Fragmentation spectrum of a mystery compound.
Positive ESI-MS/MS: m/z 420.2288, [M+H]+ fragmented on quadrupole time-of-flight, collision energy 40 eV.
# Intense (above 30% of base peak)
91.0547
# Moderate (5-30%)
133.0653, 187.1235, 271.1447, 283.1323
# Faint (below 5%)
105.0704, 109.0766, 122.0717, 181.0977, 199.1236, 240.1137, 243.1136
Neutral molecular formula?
C25H29N3O3
Give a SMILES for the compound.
CCOC(=O)C(NC(=O)c1cccc(C)c1C)c1c(C)nn(Cc2ccccc2)c1C
